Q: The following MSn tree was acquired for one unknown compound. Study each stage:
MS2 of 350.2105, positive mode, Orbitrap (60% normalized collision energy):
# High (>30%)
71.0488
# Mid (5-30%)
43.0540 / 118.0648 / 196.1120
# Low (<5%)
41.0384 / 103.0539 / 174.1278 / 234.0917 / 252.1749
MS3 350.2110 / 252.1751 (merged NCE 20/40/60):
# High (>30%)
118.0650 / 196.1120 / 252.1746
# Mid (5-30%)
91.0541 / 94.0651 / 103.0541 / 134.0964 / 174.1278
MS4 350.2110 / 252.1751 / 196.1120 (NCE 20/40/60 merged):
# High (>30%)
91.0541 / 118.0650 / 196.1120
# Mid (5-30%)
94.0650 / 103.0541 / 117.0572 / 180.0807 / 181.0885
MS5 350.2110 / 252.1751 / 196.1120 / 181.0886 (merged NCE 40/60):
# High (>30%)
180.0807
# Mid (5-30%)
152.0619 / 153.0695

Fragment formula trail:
C23H28NO2+, minus C5H6O2 gives C18H22N+, minus C4H8 gives C14H14N+, minus CH3 gives C13H11N+
1. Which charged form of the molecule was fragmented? [M+H]+
2. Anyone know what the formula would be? C23H27NO2
3. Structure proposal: CC1(c2ccccc2)CC(C)(C)N(C(=O)C2CCCO2)c2ccccc21
